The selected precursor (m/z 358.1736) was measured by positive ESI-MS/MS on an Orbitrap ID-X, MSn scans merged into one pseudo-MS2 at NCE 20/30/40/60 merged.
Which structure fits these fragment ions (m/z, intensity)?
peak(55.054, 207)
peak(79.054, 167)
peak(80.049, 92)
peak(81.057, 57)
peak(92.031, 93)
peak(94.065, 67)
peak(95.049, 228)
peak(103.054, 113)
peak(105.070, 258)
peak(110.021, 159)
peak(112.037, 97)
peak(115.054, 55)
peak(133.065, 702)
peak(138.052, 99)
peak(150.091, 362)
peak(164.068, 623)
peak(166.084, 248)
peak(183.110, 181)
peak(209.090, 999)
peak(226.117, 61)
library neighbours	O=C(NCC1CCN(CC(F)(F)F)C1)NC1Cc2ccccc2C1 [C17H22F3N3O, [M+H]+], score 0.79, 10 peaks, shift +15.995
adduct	[M+H]+
candidate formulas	C17H22F3N3O2 (-0.2 ppm), C11H24FN5O7 (+1.0 ppm), C10H19F4N9O (+4.1 ppm), C14H24ClN7O2 (-4.7 ppm); 28 CHNOPSFCl formulas within 5 ppm
formula	C17H22F3N3O2
fragments	209.090 C8H12F3N2O+, 166.084 C7H11F3N+, 164.068 C7H9F3N+, 150.091 C9H12NO+, 133.065 C9H9O+, 105.070 C8H9+, 95.049 C6H7O+, 55.054 C4H7+
groups	alcohol, tertiary amine, urea, benzene ring, pyrrolidine, trifluoromethyl
smiles	FC(F)(F)CN1CCC(CNC(=O)NC2c3ccccc3CC2O)C1
